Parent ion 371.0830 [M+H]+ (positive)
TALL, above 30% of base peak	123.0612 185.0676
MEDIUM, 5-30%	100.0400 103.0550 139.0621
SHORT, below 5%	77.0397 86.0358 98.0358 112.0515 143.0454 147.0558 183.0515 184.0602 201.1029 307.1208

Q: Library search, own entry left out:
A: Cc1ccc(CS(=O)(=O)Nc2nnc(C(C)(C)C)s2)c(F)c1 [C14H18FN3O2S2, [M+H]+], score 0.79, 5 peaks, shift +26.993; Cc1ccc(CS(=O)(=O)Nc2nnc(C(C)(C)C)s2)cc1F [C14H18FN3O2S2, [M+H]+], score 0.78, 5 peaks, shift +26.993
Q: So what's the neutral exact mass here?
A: 370.0747
Q: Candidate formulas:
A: C24H15ClO2 (-0.9 ppm), C14H15FN4O5S (+2.7 ppm), C11H13F3N4O7 (+5.6 ppm); 167 CHNOPSFCl formulas within 10 ppm
Q: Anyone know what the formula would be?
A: C14H15FN4O5S
Q: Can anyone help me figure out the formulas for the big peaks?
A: 123.0612 C8H8F+; 100.0400 C4H6NO2+; 86.0358 C2H4N3O+
Q: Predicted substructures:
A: carboxylic acid; sulfonamide; benzene ring; aryl fluoride
Q: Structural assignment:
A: Cc1ccc(CS(=O)(=O)N2Cc3n[nH]c(=O)n3CC2C(=O)O)cc1F
Q: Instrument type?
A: Bruker timsTOF Pro 2
Q: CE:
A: 40 eV
Q: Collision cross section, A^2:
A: 179.9
